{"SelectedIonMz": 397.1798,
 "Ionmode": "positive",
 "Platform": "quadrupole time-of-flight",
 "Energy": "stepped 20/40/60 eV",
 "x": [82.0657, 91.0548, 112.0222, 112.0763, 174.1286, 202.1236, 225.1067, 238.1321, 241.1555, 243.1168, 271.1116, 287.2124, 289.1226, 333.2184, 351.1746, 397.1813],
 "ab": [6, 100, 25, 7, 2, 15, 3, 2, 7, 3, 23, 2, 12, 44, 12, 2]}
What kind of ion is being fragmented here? [M+H]+. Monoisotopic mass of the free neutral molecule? 396.1719. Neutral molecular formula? C19H28N2O5S. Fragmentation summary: 351.1746 C18H27N2O3S+; 289.1226 C12H21N2O4S+; 271.1116 C12H19N2O3S+; 112.0222 C5H6NS+; 91.0548 C7H7+. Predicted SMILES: CCC(C)C(NC(=O)C1CCN(S(=O)(=O)Cc2ccccc2)CC1)C(=O)O.
